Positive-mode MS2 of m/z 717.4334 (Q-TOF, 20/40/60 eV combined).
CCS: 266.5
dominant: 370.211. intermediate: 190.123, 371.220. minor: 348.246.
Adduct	[2M+Na]+
Formula	C19H29N3O3
Smiles	C(NC(=O)C(NC(=O)c1cccc(C)c1)C(C)C)C1(O)CCN(C)C1
